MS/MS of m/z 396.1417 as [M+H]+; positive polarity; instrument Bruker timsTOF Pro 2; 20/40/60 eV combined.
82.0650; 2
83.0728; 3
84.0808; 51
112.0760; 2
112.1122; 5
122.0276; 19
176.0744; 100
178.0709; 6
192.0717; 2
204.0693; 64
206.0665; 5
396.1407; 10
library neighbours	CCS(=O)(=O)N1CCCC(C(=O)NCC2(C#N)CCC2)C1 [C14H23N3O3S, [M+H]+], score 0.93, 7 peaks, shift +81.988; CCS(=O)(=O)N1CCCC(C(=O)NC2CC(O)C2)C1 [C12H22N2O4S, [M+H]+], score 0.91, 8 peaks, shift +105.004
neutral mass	395.1337
formula	C18H25N3O3S2
fragments	204.0693 C8H14NO3S+, 176.0744 C7H14NO2S+, 84.0808 C5H10N+
smiles	CCS(=O)(=O)N1CCCC(C(=O)Nc2sc3c(c2C#N)CCCCC3)C1
